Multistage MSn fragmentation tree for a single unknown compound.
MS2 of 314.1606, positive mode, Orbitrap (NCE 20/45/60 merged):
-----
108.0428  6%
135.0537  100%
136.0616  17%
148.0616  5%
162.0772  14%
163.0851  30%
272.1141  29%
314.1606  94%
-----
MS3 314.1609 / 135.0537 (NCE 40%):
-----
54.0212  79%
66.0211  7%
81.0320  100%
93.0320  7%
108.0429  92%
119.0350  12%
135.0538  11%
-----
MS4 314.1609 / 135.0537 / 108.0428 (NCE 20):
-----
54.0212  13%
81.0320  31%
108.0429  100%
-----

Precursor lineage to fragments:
C16H20N5O2+, minus C11H15O2 gives C5H5N5+, minus CHN gives C4H4N4+
- What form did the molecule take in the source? [M+H]+
- What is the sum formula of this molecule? C16H19N5O2
- Identify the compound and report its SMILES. CC(C)Oc1ccc(OCCn2cnc3c(N)ncnc32)cc1
